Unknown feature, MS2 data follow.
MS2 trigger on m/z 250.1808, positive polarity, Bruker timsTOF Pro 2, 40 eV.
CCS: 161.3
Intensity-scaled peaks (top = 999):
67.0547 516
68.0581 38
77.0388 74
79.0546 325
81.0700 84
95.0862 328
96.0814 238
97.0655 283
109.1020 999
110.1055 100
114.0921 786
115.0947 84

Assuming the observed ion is [M+H]+, M is 250.1808 - 1.0073 = 249.1735 Da.
Within 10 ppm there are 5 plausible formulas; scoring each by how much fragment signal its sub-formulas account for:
C8H23N7S -0.2 ppm, 84%
C15H23NO2 +2.6 ppm, 94%
C10H24ClN5 +6.0 ppm, 20%
C8H20FN7O +8.8 ppm, 84%
Final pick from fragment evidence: C15H23NO2, at +2.6 ppm, RDBE 5.
MS2 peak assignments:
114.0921 C6H12NO+, loss of C9H12O
109.1020 C8H13+, loss of C7H11NO2
97.0655 C6H9O+, loss of C9H15NO
96.0814 C6H10N+, loss of C9H14O2
95.0862 C7H11+, loss of C8H13NO2
79.0546 C6H7+, loss of C9H17NO2
67.0547 C5H7+, loss of C10H17NO2
Cleaved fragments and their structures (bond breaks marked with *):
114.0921 *NC1CC2CCC1O2
109.1020 *CC1CC2CCC1C2
97.0655 *C1CC2CCC1O2
95.0862 *C1CC2CCC1C2
Verdict: O=C(CC1CC2CCC1C2)NC1CC2CCC1O2 (formula C15H23NO2).
